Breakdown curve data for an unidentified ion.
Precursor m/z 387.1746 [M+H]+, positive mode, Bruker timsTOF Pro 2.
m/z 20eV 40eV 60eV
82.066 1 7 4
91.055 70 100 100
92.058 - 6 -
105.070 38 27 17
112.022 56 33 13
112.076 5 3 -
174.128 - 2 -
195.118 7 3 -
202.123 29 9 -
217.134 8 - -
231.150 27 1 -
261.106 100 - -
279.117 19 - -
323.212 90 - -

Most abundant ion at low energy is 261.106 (C14H17N2OS+); at high energy it is 91.055 (C7H7+).
Question: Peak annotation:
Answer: 279.117 C14H19N2O2S+; 261.106 C14H17N2OS+; 231.150 C14H19N2O+; 202.123 C13H16NO+; 112.022 C5H6NS+; 105.070 C8H9+; 91.055 C7H7+
Question: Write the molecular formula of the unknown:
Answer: C21H26N2O3S
Question: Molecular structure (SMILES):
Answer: C(c1ccccc1)S(=O)(=O)N1CCC(C(=O)NCc2ccc(C)cc2)CC1
Question: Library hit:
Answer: N-[(4-methylphenyl)methyl]-1-phenylmethanesulfonylpiperidine-4-carboxamide
